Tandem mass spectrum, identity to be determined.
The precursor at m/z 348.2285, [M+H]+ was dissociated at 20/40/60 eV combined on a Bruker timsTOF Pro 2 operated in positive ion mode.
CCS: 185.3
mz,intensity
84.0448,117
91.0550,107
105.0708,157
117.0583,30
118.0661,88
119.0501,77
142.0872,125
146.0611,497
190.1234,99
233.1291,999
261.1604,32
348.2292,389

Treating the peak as [M+H]+ leaves a neutral of 348.2285 - 1.0073 = 347.2212 Da.
Candidate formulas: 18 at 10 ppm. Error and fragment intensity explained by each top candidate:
C19H29N3O3 +1.0 ppm, 100%
C13H30N7O2P +3.9 ppm, 72%
C12H26FN9O2 +5.4 ppm, 67%
C17H28F3N3O +8.0 ppm, 61%
C15H25N9O +8.7 ppm, 95%
m/z 142.0872 unexplained by C15H25N9O; explained by C19H29N3O3 as C7H12NO2+.
Final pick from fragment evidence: C19H29N3O3, at +1.0 ppm, RDBE 7.
Fragments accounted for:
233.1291 C13H17N2O2+, loss of C6H13NO
146.0611 C9H8NO+, loss of C10H22N2O2
142.0872 C7H12NO2+, loss of C12H18N2O
105.0708 C8H9+, loss of C11H21N3O3
84.0448 C4H6NO+, loss of C15H24N2O2
It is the C19H29N3O3 compound drawn as CC1CN(C(=O)NCc2ccccc2CN2CCOCC2)CC(C)O1.
